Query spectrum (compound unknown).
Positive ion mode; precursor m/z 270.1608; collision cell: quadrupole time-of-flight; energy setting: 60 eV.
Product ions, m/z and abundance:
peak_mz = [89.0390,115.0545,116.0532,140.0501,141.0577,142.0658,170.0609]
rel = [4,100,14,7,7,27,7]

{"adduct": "[M+H]+", "formula": "C16H19N3O", "groups": "amide, primary amine, benzene ring, pyridine, piperidine", "smiles": "Cc1ccc2cccc(C(=O)N3CCCC(N)C3)c2n1"}
